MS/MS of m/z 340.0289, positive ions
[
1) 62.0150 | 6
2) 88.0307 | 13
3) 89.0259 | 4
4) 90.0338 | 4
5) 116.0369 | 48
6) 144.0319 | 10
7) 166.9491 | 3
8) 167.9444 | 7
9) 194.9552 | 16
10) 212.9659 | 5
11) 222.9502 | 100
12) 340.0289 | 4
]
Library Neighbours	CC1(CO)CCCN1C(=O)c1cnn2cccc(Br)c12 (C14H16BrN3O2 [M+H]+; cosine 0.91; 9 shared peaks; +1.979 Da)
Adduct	[M+H]+
Formula	C13H14BrN3O3
Fragments	222.9502 C8H4BrN2O+, 194.9552 C7H4BrN2+, 144.0319 C8H4N2O+, 116.0369 C7H4N2+
Rdbe	8
Smiles	n1cc(C(=O)NCC2COCCO2)c2c(Br)cccn12
Instrument	Orbitrap ID-X, MSn scans merged into one pseudo-MS2
Collision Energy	stepped or merged NCE 15/20/40/60
